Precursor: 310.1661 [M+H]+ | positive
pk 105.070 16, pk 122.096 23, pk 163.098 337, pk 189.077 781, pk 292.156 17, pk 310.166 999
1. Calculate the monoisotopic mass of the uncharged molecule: 309.1590
2. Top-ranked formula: C17H19N5O
3. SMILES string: CCc1nc2c(NC(=O)NCCc3ccccc3)cccn2n1
4. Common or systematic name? 3-{2-ETHYL-[1,2,4]TRIAZOLO[1,5-A]PYRIDIN-8-YL}-1-(2-PHENYLETHYL)UREA
5. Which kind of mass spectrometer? Orbitrap ID-X
6. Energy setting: NCE 20
